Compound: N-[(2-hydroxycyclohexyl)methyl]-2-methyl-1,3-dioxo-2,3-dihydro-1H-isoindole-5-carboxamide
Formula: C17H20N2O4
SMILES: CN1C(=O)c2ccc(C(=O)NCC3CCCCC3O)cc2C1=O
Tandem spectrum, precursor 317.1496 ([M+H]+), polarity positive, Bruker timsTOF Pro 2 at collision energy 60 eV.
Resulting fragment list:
strong (>30%): 103.019
medium (5-30%): 67.055 75.023 95.086 160.040 188.036
weak (<5%): 74.015 77.039 91.055 93.071 133.030 148.040
Collision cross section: 180.7
